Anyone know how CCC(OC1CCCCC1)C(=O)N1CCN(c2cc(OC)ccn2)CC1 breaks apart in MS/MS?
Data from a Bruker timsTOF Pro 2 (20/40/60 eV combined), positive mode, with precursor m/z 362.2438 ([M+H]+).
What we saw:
83.086=5.0 C6H11+
108.045=7.3 C6H6NO+
108.069=2.0 C6H8N2+
125.072=6.9 C6H9N2O+
130.087=3.3 C6H12NO2+
136.064=2.9 C7H8N2O+
149.072=2.8 C8H9N2O+
151.087=95.6 C8H11N2O+
177.103=9.6 C10H13N2O+
194.129=61.4 C10H16N3O+
220.109=4.4 C11H14N3O2+
280.166=100.0 C14H22N3O3+
362.245=74.3 C20H32N3O3+
CCS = 188.6
